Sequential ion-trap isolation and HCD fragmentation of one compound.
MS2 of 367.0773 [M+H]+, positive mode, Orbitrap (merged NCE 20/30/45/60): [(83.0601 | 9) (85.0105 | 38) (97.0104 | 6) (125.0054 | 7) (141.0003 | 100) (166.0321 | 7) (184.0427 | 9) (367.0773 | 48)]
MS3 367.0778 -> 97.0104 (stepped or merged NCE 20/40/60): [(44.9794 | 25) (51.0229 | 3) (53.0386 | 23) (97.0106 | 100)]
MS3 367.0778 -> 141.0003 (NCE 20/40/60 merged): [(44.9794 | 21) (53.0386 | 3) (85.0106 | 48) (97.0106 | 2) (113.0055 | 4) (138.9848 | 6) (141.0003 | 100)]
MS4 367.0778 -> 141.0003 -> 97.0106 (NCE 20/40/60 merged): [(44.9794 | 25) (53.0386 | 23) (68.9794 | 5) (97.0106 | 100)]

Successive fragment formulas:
C16H19N2O4S2+ -(C11H14N2O4S)-> C5H5S+
C16H19N2O4S2+ -(C10H14N2O2S)-> C6H5O2S+ -(CO2)-> C5H5S+
{"formula": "C16H18N2O4S2", "smiles": "O=C(O)c1sccc1CN1CCN(S(=O)(=O)c2ccccc2)CC1"}
